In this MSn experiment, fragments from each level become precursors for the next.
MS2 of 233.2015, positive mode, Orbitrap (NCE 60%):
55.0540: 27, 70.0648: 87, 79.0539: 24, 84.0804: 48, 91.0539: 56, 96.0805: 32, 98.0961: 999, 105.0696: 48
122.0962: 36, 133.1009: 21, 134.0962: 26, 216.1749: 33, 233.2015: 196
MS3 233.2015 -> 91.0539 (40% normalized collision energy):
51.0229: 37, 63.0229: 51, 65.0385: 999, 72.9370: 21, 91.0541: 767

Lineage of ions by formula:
C15H25N2+ -(C8H18N2)-> C7H7+
PRECURSOR_TYPE: [M+H]+. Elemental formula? C15H24N2. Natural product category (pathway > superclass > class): Alkaloids / Lysine alkaloids. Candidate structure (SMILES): C1=C2CCCNC2C2CC1C1CCCCN1C2. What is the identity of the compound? Aloperine.
